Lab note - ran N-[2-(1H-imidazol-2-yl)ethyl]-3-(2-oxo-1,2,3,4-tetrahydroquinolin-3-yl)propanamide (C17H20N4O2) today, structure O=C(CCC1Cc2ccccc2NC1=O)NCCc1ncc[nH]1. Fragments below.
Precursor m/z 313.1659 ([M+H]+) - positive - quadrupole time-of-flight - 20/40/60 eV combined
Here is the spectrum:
83.0611 85
95.0611 360
104.0502 37
112.0877 588
118.0658 47
128.0504 134
130.0658 65
132.0452 605
146.0609 229
146.0971 84
158.0610 140
174.0921 775
201.1028 21
202.0868 447
295.1560 75
313.1664 999
CCS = 175.2
